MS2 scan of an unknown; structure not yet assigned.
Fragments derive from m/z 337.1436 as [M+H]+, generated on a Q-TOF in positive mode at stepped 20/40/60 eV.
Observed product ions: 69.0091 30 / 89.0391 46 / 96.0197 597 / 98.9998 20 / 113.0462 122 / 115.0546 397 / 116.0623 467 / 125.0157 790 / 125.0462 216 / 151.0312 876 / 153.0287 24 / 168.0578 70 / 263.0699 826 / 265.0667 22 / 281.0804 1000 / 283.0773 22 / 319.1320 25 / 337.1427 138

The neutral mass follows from [M+H]+ as 337.1436 - 1.0073 = 336.1363 Da.
Taking C16H21ClN4O2 from the 64 candidates at 10 ppm (+3.0 ppm error, RDBE 8).
Fragment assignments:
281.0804 C12H14ClN4O2+, loss of butene (C4H8)
263.0699 C12H12ClN4O+, loss of C4H10O
151.0312 C9H8Cl+, loss of C7H14N4O2
125.0157 C7H6Cl+, loss of C9H16N4O2; chlorobenzyl
116.0623 C9H8+, loss of C7H14ClN4O2
115.0546 C9H7+, loss of C7H15ClN4O2
96.0197 C3H2N3O+, loss of C13H20ClNO
Fragment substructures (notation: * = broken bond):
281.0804 *n1cnc(C(=O)NCC(CO)c2ccccc2Cl)n1
263.0699 *CC(CNC(=O)c1ncn(*)n1)c1ccccc1Cl
151.0312 *CC(C*)c1ccccc1Cl
125.0157 *C(*)c1ccccc1Cl
Best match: c1cccc(C(CO)CNC(=O)c2ncn(C(C)(C)C)n2)c1Cl [C16H21ClN4O2]
